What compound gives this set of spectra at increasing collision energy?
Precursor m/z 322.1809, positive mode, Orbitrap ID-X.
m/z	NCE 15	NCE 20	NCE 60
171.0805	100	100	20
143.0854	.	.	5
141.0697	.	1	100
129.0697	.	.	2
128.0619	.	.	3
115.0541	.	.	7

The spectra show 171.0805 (C12H11O+) as the strongest signal at low energy, with 141.0697 (C11H9+) taking its place at high energy.
Precursor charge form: [M+H]+
What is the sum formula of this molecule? C21H23NO2
Which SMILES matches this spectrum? COc1ccc(CCNCc2c(OC)ccc3ccccc23)cc1
Known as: N-[(2-methoxynaphthalen-1-yl)methyl]-2-(4-methoxyphenyl)ethanamine
